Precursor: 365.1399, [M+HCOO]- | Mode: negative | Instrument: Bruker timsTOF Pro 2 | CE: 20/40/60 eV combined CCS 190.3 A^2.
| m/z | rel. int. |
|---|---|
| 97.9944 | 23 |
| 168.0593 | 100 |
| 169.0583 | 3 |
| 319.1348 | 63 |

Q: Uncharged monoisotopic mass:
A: 320.1419
Q: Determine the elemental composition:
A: C14H20N6OS
Q: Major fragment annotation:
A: 319.1348 C14H19N6OS-, 168.0593 C7H10N3S-, 97.9944 C3H2N2S-
Q: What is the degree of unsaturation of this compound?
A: 8
Q: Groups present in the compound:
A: urea, piperazine, imidazole, thiazole
Q: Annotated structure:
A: O=C(NCCCn1ccnc1)N1CCN(c2nccs2)CC1
